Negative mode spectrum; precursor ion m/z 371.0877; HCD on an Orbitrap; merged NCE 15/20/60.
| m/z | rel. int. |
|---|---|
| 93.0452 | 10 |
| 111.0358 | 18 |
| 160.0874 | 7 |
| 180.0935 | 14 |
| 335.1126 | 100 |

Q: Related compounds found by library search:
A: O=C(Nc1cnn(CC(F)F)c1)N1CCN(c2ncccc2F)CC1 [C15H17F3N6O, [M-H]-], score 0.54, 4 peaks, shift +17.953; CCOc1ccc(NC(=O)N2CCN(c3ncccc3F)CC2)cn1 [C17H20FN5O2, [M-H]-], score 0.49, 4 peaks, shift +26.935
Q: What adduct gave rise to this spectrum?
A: [M+Cl]-
Q: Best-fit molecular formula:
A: C16H15F3N4O
Q: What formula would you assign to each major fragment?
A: 335.1126 C16H14F3N4O-, 180.0935 C9H11FN3-, 160.0874 C9H10N3-, 111.0358 C5H4FN2-, 93.0452 C5H5N2-
Q: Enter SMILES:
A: O=C(Nc1cc(F)cc(F)c1)N1CCN(c2ncccc2F)CC1
